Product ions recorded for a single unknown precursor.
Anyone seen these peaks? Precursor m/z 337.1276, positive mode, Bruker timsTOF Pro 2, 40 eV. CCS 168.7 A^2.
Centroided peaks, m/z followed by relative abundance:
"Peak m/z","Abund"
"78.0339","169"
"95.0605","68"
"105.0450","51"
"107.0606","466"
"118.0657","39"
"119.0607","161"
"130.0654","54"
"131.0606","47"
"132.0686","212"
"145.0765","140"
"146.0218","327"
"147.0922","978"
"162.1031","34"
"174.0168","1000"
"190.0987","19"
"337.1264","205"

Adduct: [M+H]+
Formula: C16H15F3N4O
Groups: amide; aniline nitrogen; pyridine; pyrrolidine; trifluoromethyl
Smiles: O=C(NC1CCN(c2ccccn2)C1)c1cccnc1C(F)(F)F
